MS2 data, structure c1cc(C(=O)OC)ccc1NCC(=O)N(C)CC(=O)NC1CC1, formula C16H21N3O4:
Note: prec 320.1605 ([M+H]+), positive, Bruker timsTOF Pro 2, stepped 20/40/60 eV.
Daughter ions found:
large: 100.040 [C4H6NO2+] 129.103 [C6H13N2O+] 164.071 [C9H10NO2+]. medium: 72.044 [C3H6NO+] 104.048 [C7H6N+] 132.044 [C8H6NO+] 263.103 [C13H15N2O4+] 288.134 [C15H18N3O3+]. small: 75.023 [C6H3+] 77.039 [C6H5+] 91.055 [C7H7+] 103.017 [C7H3O+] 105.057 [C7H7N+] 135.043 [C8H7O2+] 235.108 [C12H15N2O3+].
